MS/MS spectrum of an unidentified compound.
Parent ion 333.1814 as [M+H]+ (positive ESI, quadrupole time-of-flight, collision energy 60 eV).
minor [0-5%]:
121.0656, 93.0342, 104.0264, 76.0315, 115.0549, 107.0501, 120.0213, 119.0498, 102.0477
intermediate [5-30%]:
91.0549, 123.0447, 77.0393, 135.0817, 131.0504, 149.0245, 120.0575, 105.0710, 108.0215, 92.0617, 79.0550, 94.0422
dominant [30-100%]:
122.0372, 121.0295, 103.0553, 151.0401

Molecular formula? C18H24N2O4
Identify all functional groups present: amide, methoxy, benzene ring, pyrrolidine
Proposed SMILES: C=CCOc1ccc(C(=O)N2CCC(C(=O)N(C)C)C2)cc1OC
